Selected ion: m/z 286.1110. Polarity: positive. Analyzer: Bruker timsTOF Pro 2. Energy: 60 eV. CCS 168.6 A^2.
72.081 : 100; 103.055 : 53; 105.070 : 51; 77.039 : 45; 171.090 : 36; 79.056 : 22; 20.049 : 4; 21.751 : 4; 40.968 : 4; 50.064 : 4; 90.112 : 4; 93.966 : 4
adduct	[M+H]+
formula	C13H19NO4S
fragments	105.070 C8H9+, 103.055 C8H7+, 72.081 C4H10N+
diagnostic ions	77.039 = phenyl
smiles	c1cccc(S(=O)(=O)N(CC)C(C)C(=O)O)c1CC
